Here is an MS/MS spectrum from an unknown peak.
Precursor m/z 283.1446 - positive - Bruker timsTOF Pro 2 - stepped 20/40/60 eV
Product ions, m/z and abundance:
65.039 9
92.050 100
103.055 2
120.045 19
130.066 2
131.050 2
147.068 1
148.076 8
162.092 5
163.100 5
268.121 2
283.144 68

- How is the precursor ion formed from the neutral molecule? [M+H]+
- What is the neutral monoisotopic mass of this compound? 282.1368
- Main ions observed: 120.045 C7H6NO+; 92.050 C6H6N+; 65.039 C5H5+
- Identify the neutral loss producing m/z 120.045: C10H13NO
- Formula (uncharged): C17H18N2O2
- SMILES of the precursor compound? O(C)c1cccc2c1N(C(=O)c1cccc(C)n1)CCC2
